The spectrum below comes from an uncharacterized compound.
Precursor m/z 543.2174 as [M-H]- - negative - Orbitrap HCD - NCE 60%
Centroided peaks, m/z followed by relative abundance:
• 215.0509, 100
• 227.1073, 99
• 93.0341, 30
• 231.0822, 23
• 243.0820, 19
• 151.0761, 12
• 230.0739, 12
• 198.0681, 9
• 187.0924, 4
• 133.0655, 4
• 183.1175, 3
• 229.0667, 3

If [M-H]- is correct, the neutral compound is 543.2174 + 1.0073 = 544.2247 Da.
Filtering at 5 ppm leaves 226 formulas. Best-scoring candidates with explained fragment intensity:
C34H34F2O2S -0.1 ppm, 100%
C28H33F5O5 -0.3 ppm, 100%
C33H33FO6 -2.6 ppm, 100%
Coverage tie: C33H33FO6 and C28H33F5O5. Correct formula C33H33FO6, mass error -2.6 ppm, RDBE 17.
Observed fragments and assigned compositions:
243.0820 C18H11O-, loss of C15H21FO5
231.0822 C14H12FO2-, loss of C19H20O4
230.0739 C17H10O-, loss of C16H22FO5
227.1073 C15H15O2-, loss of C18H17FO4
215.0509 C13H8FO2-, loss of C20H24O4
198.0681 C13H10O2-, loss of C20H22FO4
187.0924 C13H12F-, loss of C20H20O6
151.0761 C9H11O2-, loss of C24H21FO4
93.0341 C6H5O-, loss of C27H27FO5
Here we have Etalocib, C33H33FO6, whose SMILES is CCCc1c(OCCCOc2cc(O)c(-c3ccc(F)cc3)cc2CC)cccc1Oc1ccccc1C(=O)O.
Other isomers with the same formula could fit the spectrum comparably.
